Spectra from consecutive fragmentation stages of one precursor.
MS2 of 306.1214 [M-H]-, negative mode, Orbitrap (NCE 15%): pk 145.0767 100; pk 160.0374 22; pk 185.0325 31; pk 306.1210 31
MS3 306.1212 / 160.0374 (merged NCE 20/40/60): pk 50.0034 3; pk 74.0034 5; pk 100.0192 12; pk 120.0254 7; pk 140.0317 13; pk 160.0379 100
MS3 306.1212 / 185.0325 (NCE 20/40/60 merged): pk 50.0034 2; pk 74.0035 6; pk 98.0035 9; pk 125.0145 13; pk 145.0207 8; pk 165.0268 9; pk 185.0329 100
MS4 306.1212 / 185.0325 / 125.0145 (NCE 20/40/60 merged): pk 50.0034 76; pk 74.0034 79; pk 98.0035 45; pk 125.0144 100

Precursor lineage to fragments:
C16H15F3N3-, minus C8H11N gives C8H4F3N2-, minus F3H3 gives C8HN2-
1. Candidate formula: C16H16F3N3
2. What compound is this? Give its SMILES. Cc1cc(C)cc(NC(N)=Nc2ccccc2C(F)(F)F)c1
3. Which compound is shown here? 1A-116
